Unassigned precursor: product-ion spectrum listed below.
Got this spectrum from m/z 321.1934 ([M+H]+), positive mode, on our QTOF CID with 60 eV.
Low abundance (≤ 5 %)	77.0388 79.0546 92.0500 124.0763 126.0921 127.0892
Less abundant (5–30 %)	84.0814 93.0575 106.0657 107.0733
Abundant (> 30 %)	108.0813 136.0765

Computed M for [M+H]+: 321.1934 - 1.0073 = 320.1861
At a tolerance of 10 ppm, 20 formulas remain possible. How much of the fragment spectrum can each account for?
C14H21FN8 -3.7 ppm, 99%
C16H24N4O3 +4.0 ppm, 99%
C21H24N2O -8.6 ppm, 99%
Fragment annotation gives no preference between C16H24N4O3 and C14H21FN8; C16H24N4O3 is the formula (+4.0 ppm, RDBE 7).
Here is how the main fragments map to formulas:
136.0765 C8H10NO+, loss of C8H15N3O2
108.0813 C7H10N+, loss of C9H15N3O3
107.0733 C7H9N+, loss of C9H16N3O3
106.0657 C7H8N+, loss of C9H17N3O3
93.0575 C6H7N+, loss of C10H18N3O3
92.0500 C6H6N+, loss of C10H19N3O3
84.0814 C5H10N+, loss of C11H15N3O3; tetrahydropyridinium (piperidine type)
Cleaved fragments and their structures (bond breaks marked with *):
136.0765 *Cc1ccc(C)n(C)c1=O
84.0814 *C1CCCN(*)C1
With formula C16H24N4O3, the structure that explains the spectrum is CC(=O)NC1CCCN(C(=O)NCc2ccc(C)n(C)c2=O)C1.
